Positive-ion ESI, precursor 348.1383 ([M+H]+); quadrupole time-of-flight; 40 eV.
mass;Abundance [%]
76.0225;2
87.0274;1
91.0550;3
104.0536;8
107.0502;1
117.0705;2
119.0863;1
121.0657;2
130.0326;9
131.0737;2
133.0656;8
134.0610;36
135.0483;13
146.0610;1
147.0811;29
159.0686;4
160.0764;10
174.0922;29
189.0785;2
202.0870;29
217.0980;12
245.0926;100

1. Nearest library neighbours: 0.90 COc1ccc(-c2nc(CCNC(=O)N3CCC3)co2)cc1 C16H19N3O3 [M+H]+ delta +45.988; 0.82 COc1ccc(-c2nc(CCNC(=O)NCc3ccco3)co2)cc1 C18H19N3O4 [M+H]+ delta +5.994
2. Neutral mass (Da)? 347.1304
3. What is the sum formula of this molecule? C17H21N3O3S
4. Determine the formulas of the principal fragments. 245.0926 C13H13N2O3+; 217.0980 C12H13N2O2+; 202.0870 C12H12NO2+; 174.0922 C11H12NO+; 160.0764 C10H10NO+; 134.0610 C8H8NO+; 130.0326 C5H8NOS+; 104.0536 C4H10NS+
5. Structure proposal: COc1ccc(-c2nc(CCNC(=O)N3CCSCC3)co2)cc1
